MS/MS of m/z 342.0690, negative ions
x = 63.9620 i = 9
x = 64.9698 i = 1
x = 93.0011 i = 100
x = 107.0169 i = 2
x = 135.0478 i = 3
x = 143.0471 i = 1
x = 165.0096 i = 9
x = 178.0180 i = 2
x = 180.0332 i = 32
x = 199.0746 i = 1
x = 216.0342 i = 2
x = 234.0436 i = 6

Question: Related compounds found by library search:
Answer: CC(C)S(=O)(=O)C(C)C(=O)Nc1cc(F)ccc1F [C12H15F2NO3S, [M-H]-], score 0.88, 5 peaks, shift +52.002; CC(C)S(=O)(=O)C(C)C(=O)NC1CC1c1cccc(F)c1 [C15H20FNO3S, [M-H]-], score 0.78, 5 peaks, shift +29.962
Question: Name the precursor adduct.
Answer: [M-H]-
Question: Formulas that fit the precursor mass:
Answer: C14H18ClN3O3S (+1.6 ppm), C12H14FN5O4S (+3.6 ppm), C13H15FN3O5P (+8.6 ppm), C17H11F6N (-9.6 ppm), C11H19Cl2F4NO2 (+9.9 ppm); 95 CHNOPSFCl formulas within 10 ppm
Question: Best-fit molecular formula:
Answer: C14H18ClN3O3S
Question: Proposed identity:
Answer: N-(5-chloro-1-methyl-1H-1,3-benzodiazol-2-yl)-2-(propane-2-sulfonyl)propanamide
Question: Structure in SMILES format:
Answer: CC(C)S(=O)(=O)C(C)C(=O)Nc1nc2cc(Cl)ccc2n1C
Question: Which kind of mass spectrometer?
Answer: Bruker timsTOF Pro 2
Question: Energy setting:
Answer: 40 eV
Question: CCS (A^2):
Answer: 178.6
